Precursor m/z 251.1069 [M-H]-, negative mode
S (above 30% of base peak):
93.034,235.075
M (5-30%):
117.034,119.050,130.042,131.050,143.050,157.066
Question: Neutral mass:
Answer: 252.1150
Question: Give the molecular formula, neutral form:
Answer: C17H16O2
Question: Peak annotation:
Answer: 157.066 C11H9O-, 130.042 C9H6O-, 119.050 C8H7O-, 117.034 C8H5O-, 93.034 C6H5O-
Question: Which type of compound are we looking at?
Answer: Lignans, neolignans and related compounds
Question: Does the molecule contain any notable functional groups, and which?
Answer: phenol, benzene ring
Question: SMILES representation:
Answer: C=CC(C=Cc1ccc(O)cc1)c1ccc(O)cc1
Question: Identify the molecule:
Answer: (-)-nyasol
Question: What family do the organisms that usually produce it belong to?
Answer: Asparagaceae
Question: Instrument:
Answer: Orbitrap ID-X
Question: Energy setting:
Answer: NCE 60%
